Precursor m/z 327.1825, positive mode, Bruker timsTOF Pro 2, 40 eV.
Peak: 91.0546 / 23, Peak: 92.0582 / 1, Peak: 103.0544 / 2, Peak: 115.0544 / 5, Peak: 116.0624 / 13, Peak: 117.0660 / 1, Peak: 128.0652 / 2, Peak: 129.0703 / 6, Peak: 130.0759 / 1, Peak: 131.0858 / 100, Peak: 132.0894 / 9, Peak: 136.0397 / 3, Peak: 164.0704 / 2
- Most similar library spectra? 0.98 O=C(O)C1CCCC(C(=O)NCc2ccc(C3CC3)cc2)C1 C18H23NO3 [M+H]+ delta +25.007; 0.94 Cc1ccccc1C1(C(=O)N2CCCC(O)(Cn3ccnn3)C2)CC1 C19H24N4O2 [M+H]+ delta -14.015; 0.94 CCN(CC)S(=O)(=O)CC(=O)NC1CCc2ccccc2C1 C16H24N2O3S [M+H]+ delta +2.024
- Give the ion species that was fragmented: [M+H]+
- What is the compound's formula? C18H22N4O2
- Which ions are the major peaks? 131.0858 C10H11+, 116.0624 C9H8+, 91.0546 C7H7+
- Is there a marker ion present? 91.0546 = benzyl/tropylium
- Please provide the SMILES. C(NC1CC(C(=O)O)CC1n1ccnn1)c1ccc(C2CC2)cc1
